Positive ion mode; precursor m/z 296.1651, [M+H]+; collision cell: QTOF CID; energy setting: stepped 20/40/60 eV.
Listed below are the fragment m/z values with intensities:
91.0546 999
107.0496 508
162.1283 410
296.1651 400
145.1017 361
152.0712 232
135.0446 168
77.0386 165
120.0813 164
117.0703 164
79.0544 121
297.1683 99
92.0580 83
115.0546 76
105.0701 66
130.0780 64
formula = C19H21NO2
groups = amide; phenol; benzene ring
smiles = c1ccc(CC(=O)NC(Cc2ccccc2)C2CC2)c(O)c1
name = N-(1-cyclopropyl-2-phenylethyl)-2-(2-hydroxyphenyl)acetamide
